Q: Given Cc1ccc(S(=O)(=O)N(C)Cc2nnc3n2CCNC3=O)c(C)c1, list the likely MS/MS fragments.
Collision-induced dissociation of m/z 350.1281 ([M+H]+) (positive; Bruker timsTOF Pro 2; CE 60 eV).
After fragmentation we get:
105.071	100
152.070	38
151.062	33
79.054	29
77.039	24
103.055	21
139.062	18
166.073	16
180.088	10
137.047	4
124.075	3
